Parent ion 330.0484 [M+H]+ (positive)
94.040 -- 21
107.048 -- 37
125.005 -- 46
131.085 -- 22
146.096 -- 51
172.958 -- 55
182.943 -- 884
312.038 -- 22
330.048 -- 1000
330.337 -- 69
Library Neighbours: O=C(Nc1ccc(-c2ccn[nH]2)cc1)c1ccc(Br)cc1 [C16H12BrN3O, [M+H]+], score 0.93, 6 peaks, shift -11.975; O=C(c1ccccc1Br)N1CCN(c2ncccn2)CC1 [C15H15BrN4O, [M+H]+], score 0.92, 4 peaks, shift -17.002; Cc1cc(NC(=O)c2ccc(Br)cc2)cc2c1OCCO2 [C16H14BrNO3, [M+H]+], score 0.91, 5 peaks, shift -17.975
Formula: C17H16BrNO
Smiles: O=C(Nc1cccc2c1CCCC2)c1ccc(Br)cc1
Name: 4-bromo-N-(5,6,7,8-tetrahydronaphthalen-1-yl)benzamide
Instrument: Orbitrap ID-X
Collision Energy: merged NCE 20/45/60
